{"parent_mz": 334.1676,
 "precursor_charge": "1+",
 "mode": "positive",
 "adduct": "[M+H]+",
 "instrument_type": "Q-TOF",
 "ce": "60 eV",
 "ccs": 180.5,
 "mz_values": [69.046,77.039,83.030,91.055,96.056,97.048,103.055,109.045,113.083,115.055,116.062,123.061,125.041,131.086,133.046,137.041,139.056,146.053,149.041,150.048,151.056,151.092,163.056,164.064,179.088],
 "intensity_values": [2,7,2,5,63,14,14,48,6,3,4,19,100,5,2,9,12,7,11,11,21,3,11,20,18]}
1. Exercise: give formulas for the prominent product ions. 179.088 C11H12FO+; 163.056 C10H8FO+; 151.056 C9H8FO+; 149.041 C9H6FO+; 139.056 C8H8FO+; 125.041 C7H6FO+; 123.061 C8H8F+; 109.045 C7H6F+
2. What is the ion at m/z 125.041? C7H6FO+
3. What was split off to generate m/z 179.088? C5H9N5O
4. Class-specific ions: 109.045 = fluorobenzyl
5. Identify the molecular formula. C16H20FN5O2
6. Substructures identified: urea, benzene ring, aryl fluoride
7. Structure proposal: Cn1cnc(CNC(=O)NC2CC(C)(C)Oc3cc(F)ccc32)n1
